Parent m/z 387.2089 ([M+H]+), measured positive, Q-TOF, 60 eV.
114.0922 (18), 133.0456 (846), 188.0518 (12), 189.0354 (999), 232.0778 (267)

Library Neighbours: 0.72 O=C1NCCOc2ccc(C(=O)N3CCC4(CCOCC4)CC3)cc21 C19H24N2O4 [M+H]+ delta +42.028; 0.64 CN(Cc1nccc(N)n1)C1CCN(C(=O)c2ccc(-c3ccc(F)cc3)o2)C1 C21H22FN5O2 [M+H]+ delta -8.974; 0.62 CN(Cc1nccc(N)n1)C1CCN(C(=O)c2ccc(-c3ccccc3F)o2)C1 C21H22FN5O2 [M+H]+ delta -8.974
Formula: C22H27FN2O3
Fragments: 232.0778 C13H11FNO2+, 189.0354 C11H6FO2+, 133.0456 C9H6F+
Rdbe: 10
Groups: amide, tertiary amine, benzene ring, morpholine, furan, aryl fluoride
Smiles: O=C(c1ccc(-c2ccc(F)cc2)o1)N(CCN1CCOCC1)C1CCCC1
